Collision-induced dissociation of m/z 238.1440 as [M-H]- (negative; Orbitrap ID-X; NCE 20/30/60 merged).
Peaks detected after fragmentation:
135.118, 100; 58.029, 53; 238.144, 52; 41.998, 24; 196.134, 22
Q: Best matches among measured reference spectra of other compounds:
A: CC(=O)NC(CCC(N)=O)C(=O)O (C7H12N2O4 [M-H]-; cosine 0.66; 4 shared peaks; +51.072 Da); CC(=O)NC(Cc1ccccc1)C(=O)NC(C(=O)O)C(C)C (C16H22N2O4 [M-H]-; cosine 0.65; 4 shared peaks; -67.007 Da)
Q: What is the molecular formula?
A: C13H21NO3
Q: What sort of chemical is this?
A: Amino acids, peptides, and analogues
Q: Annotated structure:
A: CCCC=CC=CCC(CC(=O)O)NC(C)=O
Q: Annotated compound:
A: (5E,7E)-3-acetamidoundeca-5,7-dienoic acid
